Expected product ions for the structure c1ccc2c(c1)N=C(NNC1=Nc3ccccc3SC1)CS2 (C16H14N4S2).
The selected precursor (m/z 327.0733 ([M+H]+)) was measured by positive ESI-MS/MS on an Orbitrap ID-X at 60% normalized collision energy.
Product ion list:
[(109.010,45) (119.060,25) (124.021,112) (136.021,1000) (163.032,326) (164.040,55) (165.048,20)]
